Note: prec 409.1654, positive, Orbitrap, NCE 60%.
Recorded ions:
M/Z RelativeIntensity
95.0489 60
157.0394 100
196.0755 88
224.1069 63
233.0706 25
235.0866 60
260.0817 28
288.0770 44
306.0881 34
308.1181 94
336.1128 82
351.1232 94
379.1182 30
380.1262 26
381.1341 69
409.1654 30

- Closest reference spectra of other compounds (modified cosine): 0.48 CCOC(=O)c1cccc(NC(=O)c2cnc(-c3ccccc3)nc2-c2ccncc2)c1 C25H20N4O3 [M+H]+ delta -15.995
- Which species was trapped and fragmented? [M+H]+
- Anyone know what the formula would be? C25H20N4O2
- Fragment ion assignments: 381.1341 C23H17N4O2+, 380.1262 C23H16N4O2+, 379.1182 C23H15N4O2+, 351.1232 C22H15N4O+, 288.0770 C17H10N3O2+, 95.0489 C6H7O+
- SMILES: CCOc1ccc(-n2nc3c(=O)[nH]nc(-c4ccccc4)c3c2-c2ccccc2)cc1
